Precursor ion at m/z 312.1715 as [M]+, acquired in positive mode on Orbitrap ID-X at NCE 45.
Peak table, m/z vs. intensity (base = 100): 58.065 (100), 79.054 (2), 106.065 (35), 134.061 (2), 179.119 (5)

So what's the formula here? C18H22N3O2+. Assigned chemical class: Amino acids, peptides, and analogues. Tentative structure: C[N+](C)(CC(=O)Nc1ccccc1)CC(=O)Nc1ccccc1. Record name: Carcainium.
